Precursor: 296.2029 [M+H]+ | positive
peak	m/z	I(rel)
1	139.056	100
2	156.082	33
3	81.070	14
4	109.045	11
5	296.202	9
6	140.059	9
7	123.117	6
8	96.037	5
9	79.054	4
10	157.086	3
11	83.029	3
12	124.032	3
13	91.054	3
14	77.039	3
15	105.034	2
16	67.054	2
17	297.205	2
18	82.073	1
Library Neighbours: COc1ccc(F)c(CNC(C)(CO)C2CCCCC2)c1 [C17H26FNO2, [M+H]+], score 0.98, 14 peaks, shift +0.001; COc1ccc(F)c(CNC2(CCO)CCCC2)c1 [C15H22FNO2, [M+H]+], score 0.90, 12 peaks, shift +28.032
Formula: C17H26FNO2
Fragments: 156.082 C8H11FNO+, 139.056 C8H8FO+, 123.117 C9H15+, 109.045 C7H6F+, 81.070 C6H9+
Diagnostic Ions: 109.045 = fluorobenzyl; 91.054 = benzyl/tropylium; 77.039 = phenyl
Smiles: COc1cccc(CNC(C)(CO)C2CCCCC2)c1F
Instrument: Bruker timsTOF Pro 2
Collision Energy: stepped 20/40/60 eV
Ccs: 171.8
